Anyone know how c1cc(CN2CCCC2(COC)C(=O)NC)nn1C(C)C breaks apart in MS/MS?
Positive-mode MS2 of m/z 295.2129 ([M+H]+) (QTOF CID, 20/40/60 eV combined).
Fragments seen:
m/z 81.045,100 = C4H5N2+; 114.092,3 = C6H12NO+; 123.092,79 = C7H11N2+; 236.177,49 = C13H22N3O+; 263.187,8 = C14H23N4O+; 295.213,29 = C15H27N4O2+
